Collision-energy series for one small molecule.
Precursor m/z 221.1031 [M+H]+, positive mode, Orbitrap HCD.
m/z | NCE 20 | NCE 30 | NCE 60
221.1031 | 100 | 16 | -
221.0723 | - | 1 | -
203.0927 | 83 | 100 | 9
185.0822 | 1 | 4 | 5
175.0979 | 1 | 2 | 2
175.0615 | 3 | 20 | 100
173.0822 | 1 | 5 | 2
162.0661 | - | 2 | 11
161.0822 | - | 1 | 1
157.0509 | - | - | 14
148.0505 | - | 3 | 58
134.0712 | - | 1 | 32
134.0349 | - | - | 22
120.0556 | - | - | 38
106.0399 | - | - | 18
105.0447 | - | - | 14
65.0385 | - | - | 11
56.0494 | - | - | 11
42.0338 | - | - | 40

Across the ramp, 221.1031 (C10H13N4O2+) is the base peak at the low end and 175.0615 (C8H7N4O+) at the high end.
FRAGMENTS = 203.0927 C10H11N4O+; 175.0615 C8H7N4O+; 157.0509 C8H5N4+
FORMULA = C10H12N4O2
SMILES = n1c(-c2cnn(CC)c2)c(C(=O)O)cn1C
